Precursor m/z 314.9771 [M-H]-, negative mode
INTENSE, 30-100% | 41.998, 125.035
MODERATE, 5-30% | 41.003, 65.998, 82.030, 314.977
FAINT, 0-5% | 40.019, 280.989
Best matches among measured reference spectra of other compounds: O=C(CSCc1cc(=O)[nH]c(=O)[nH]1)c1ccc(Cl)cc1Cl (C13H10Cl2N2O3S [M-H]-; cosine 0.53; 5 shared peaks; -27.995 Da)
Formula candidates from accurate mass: C12H10Cl2N2O2S (+1.2 ppm), C13H7F3O2S2 (+1.3 ppm), C9H11Cl2FN2O3S (-2.4 ppm); 44 CHNOPSFCl formulas within 5 ppm
Best-fit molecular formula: C12H10Cl2N2O2S
Exercise: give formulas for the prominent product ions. 125.035 C5H5N2O2-; 41.998 CNO-
What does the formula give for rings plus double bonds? 8
Proposed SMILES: O=c1cc(CSCc2ccc(Cl)cc2Cl)[nH]c(=O)[nH]1
Instrument: Orbitrap ID-X, MSn scans merged into one pseudo-MS2
Energy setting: stepped or merged NCE 15/20/40/60
